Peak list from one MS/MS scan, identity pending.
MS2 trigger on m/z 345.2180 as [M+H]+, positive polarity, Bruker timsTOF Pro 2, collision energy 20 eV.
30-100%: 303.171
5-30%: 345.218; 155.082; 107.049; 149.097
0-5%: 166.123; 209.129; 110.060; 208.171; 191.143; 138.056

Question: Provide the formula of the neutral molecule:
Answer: C20H28N2O3
Question: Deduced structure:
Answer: Cc1noc(C)c1CC(=O)NC(C)CCc1ccc(OC(C)C)cc1
